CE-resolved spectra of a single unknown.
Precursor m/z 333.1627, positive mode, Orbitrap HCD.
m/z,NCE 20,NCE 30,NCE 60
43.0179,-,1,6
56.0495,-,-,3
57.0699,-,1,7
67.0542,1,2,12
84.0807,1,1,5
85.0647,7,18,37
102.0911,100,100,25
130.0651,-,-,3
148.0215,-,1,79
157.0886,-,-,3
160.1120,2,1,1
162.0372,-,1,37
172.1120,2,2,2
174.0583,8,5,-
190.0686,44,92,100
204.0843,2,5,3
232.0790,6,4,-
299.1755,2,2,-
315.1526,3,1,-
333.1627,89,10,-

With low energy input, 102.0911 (C5H12NO+) is the prominent product ion; with high energy input, 190.0686 (C11H12NS+) is.
Ionization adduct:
[M+H]+
Formula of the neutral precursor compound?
C18H24N2O2S
Canonical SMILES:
CCCn1cc(SCC(=O)NCC2CCCO2)c2ccccc21
